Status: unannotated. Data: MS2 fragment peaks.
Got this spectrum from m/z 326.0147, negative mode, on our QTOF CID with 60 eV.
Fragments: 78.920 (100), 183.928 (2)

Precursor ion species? [M-H]-
If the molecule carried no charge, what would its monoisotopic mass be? 327.0219
Formula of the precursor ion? C12H13BrN3O3-
What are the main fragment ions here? 78.920 Br-
Annotate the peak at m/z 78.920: Br-
Which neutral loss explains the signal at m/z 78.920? C12H13N3O3
Substructure-indicative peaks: 78.920 = bromide
Which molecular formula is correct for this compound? C12H14BrN3O3
From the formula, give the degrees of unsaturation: 7
Substructures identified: amide, pyridine, aryl bromide
Can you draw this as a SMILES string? CNC(=O)C1(C(=O)Nc2cc(Br)c(=O)n(C)c2)CC1
Any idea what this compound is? N1-(5-bromo-1-methyl-6-oxo-1,6-dihydropyridin-3-yl)-N'1-methylcyclopropane-1,1-dicarboxamide
